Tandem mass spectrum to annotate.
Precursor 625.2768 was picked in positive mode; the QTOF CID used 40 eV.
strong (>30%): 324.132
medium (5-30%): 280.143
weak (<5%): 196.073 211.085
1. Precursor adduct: [2M+Na]+
2. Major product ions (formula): 324.132 C16H19N3NaO3+; 280.143 C15H19N3NaO+
3. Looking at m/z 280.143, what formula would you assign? C15H19N3NaO+
4. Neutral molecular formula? C16H19N3O3
5. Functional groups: lactam; benzene ring
6. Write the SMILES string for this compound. CCCc1nn(C2CCCN(c3ccccc3)C2=O)c(=O)o1
